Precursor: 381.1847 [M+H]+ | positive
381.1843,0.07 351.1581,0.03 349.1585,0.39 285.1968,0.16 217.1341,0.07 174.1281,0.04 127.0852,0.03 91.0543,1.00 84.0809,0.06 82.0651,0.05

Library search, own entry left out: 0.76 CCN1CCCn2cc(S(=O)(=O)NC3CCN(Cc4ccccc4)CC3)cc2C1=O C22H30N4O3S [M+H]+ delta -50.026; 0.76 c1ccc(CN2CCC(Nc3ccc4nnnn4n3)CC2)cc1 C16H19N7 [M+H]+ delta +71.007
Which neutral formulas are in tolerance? C19H28N2O4S (+1.2 ppm), C25H23F3 (+5.9 ppm), C9H27ClF2N10S (-6.1 ppm), C15H21F5N6 (+6.9 ppm); 80 CHNOPSFCl formulas within 10 ppm
MolecularFormula: C19H28N2O4S
Top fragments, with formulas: 349.1585 C18H25N2O3S+, 91.0543 C7H7+, 84.0809 C5H10N+, 82.0651 C5H8N+
Substructures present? amide, methoxy, sulfonamide, benzene ring, piperidine
SMILES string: COC1(CC(=O)NC2CCN(S(=O)(=O)Cc3ccccc3)CC2)CCC1
Instrument: Bruker timsTOF Pro 2
Which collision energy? stepped 20/40/60 eV
CCS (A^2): 186.9
